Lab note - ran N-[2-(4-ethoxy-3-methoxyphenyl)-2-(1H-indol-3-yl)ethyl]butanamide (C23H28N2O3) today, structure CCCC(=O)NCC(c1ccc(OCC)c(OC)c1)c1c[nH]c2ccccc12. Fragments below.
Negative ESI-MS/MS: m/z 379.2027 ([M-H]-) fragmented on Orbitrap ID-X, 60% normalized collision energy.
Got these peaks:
{235.063, 1000},{236.070, 257},{250.086, 224},{86.060, 155},{207.068, 151},{41.998, 91}
